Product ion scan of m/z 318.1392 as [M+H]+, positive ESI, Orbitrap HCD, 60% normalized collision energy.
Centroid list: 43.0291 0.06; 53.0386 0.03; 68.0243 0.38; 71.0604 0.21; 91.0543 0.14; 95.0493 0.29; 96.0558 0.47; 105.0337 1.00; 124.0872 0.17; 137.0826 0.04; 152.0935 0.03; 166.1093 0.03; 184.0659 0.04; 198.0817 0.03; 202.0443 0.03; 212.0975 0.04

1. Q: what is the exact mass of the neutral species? 317.1310
2. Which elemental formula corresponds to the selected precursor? C15H20N5OS+
3. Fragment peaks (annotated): 212.0975 C8H14N5S+; 202.0443 C10H8N3S+; 184.0659 C6H10N5S+; 166.1093 C7H12N5+; 152.0935 C6H10N5+; 137.0826 C6H9N4+; 105.0337 C7H5O+; 91.0543 C7H7+
4. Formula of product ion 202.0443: C10H8N3S+
5. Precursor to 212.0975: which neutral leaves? C7H6O
6. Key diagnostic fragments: 105.0337 = benzoyl
7. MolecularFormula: C15H19N5OS
8. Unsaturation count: 9
9. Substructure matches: ketone, aniline nitrogen, thioether, benzene ring
10. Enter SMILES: n1c(NCC)nc(NCC)nc1SCC(=O)c1ccccc1
